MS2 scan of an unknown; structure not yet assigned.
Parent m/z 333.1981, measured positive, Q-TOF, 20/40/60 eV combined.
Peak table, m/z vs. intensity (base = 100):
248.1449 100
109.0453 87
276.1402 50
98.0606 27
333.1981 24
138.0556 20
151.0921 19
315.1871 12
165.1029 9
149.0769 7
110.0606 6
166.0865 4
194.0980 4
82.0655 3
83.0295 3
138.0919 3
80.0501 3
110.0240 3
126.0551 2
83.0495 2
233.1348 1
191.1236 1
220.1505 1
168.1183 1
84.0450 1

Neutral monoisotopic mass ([M+H]+): 333.1981 - 1.0073 = 332.1908 Da
Formula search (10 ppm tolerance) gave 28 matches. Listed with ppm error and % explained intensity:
C16H26F2N2O3 -1.0 ppm, 56%
C19H25FN2O2 +2.5 ppm, 100%
C14H26ClFN6 +5.0 ppm, 77%
C22H24N2O +5.9 ppm, 58%
C12H22F2N8O +7.1 ppm, 79%
C19H25FN2O2 explains m/z 138.0556 as C7H8NO2+, a fragment for which C12H22F2N8O has no subformula.
Formula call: C19H25FN2O2 | +2.5 ppm | RDBE 8
Proposed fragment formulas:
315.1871 C19H24FN2O+, loss of water (H2O)
276.1402 C16H19FNO2+, loss of C3H7N
248.1449 C15H19FNO+, loss of C4H7NO
151.0921 C10H12F+, loss of C9H14N2O2
149.0769 C10H10F+, loss of C9H16N2O2
138.0556 C7H8NO2+, loss of C12H18FN
110.0606 C6H8NO+, loss of C13H18FNO
109.0453 C7H6F+, loss of C12H20N2O2; fluorobenzyl
98.0606 C5H8NO+, loss of C14H18FNO
Annotation: CC(CCc1cccc(F)c1)NC(=O)C1(C(=O)NC2CC2)CCC1, C19H25FN2O2
